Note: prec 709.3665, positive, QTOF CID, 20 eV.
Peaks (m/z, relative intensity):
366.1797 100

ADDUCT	[2M+Na]+
NEUTRAL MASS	343.1896
FORMULA	C19H25N3O3
